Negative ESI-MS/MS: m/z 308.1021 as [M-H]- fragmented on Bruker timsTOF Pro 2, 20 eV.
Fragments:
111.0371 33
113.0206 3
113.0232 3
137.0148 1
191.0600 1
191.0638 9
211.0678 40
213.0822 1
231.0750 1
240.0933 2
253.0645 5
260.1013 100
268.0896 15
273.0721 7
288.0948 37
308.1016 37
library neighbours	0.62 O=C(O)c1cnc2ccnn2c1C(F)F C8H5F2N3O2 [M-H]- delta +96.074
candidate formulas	C15H14F3N3O (+1.6 ppm), C13H11N9O (+2.3 ppm), C15H17F2N3S (-5.7 ppm), C12H23NO4S2 (+8.2 ppm), C8H19F3N3O4P (+9.2 ppm); 40 CHNOPSFCl formulas within 10 ppm
formula	C15H14F3N3O
fragments	288.0948 C15H12F2N3O-; 273.0721 C14H9F2N3O-; 268.0896 C15H11FN3O-; 253.0645 C14H8FN3O-; 191.0638 C10H8FN2O-
neutral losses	FH (hydrogen fluoride) to 288.0948
rdbe	9
groups	urea, benzene ring, pyridine, aryl fluoride
smiles	CC(c1cc(F)ccc1F)N(C)C(=O)Nc1ccncc1F
